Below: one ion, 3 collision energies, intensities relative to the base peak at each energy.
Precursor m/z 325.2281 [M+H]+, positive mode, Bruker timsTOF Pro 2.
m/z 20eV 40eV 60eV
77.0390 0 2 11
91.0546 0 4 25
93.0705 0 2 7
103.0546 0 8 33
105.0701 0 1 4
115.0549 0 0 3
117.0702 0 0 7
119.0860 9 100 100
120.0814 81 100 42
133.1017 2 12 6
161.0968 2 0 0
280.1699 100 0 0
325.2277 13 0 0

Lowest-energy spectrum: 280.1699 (C19H22NO+) on top. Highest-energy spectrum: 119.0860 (C9H11+) on top.
Fragments	280.1699 C19H22NO+, 133.1017 C10H13+, 120.0814 C8H10N+, 119.0860 C9H11+, 103.0546 C8H7+, 91.0546 C7H7+, 77.0390 C6H5+
Formula	C21H28N2O
Smiles	c1ccc(C(CNC(=O)CCc2ccc(C)cc2C)N(C)C)cc1
